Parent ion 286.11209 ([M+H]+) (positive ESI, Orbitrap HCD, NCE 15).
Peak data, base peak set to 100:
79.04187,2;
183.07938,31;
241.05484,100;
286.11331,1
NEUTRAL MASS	285.1048
FORMULA	C14H15N5S
NEUTRAL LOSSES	C2H7N (dimethylamine or ethylamine) to 241.05484
GROUPS	pyridine
SMILES	N(N=C(c1ccccn1)c1ccccn1)C(=S)N(C)C
NAME	Dp44mT
